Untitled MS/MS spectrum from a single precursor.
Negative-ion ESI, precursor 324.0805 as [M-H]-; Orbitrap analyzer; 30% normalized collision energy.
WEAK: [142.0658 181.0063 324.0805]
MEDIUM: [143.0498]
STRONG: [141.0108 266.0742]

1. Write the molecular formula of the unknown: C19H16ClNO2
2. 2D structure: Cc1cc(Cl)ccc1OCC(=O)Nc1ccc2ccccc2c1
3. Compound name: 2-(4-chloro-2-methylphenoxy)-N-(2-naphthyl)acetamide
